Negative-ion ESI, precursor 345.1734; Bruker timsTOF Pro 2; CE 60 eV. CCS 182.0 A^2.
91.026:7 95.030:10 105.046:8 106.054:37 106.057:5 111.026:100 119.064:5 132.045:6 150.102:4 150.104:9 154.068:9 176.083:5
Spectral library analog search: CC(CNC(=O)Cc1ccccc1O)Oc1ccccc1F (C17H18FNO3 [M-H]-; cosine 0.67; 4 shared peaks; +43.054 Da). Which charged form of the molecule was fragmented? [M-H]-. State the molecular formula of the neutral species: C18H23FN4O2. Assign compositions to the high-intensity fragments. 176.083 C9H10N3O-; 154.068 C8H9FNO-; 150.102 C8H12N3-; 132.045 C8H6NO-; 111.026 C6H4FO-; 106.054 C6H6N2-; 105.046 C6H5N2-; 95.030 C6H4F-. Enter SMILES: N1(C(=O)NC(C)c2c(F)cccc2OC)CCCCC1c1cn[nH]c1.
